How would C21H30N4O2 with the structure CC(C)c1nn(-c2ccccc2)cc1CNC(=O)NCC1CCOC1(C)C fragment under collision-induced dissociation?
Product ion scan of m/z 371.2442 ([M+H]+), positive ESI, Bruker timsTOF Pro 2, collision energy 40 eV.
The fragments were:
strong (>30%): 187.124 199.124 242.129
medium (5-30%): 145.077 157.077 200.082
weak (<5%): 171.093 216.150
